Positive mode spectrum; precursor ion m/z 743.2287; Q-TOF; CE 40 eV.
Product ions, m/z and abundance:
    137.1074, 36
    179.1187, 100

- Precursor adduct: [2M+H]+
- Identify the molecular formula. C16H19F2N3O3S
- PRECURSOR_FORMULA: C32H39F4N6O6S2+
- SMILES: Cc1nc(C2(NS(=O)(=O)c3c(F)cccc3F)CCCCCC2)no1
